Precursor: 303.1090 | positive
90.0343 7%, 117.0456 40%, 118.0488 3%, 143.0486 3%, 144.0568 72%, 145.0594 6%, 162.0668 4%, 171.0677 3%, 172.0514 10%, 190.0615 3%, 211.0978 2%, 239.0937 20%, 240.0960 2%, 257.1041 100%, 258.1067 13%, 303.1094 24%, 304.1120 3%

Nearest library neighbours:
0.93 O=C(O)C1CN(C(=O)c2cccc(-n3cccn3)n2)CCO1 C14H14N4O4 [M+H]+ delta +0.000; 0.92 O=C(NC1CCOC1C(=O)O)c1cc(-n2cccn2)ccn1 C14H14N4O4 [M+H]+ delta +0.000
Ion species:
[M+H]+
Exact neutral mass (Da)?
302.1015
Give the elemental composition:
C14H14N4O4
Putative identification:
rac-(2R,3S)-3-[6-(1H-pyrazol-1-yl)pyridine-2-amido]oxolane-2-carboxylic acid
Elucidated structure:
O=C(NC1CCOC1C(=O)O)c1cccc(-n2cccn2)n1
MS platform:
Bruker timsTOF Pro 2
Collision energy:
20/40/60 eV combined
CCS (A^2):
162.4
